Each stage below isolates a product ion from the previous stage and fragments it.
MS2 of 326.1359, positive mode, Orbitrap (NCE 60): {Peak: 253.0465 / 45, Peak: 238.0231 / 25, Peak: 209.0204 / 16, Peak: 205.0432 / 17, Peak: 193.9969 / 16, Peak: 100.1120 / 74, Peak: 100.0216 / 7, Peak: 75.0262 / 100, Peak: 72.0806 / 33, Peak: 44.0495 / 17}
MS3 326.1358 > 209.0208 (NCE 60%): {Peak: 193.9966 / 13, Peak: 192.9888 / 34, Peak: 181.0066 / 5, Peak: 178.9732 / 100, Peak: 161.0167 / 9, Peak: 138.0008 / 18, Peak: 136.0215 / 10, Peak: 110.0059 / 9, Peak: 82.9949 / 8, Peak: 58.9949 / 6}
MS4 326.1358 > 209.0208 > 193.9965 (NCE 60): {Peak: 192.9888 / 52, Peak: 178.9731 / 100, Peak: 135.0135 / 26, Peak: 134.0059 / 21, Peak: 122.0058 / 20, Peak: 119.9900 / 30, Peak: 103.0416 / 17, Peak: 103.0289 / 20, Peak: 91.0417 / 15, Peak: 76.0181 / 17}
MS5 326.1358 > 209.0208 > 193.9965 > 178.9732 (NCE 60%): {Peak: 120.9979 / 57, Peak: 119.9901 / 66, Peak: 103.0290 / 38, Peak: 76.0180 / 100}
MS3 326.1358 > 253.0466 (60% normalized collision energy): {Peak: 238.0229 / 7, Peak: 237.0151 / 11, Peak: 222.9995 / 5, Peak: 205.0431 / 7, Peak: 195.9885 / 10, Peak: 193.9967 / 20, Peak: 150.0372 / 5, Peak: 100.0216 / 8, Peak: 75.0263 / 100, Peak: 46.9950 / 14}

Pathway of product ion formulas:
C15H24N3OS2+ -(C6H15NO)-> C9H9N2S2+ -(CH3)-> C8H6N2S2+ -(CH3)-> C7H3N2S2+
C15H24N3OS2+ -(C4H11N)-> C11H13N2OS2+
Question: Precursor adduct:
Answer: [M+H]+
Question: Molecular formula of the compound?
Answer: C15H23N3OS2
Question: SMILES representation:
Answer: CCN(CC)CCOc1nc(SC)nc2sc(C)c(C)c12
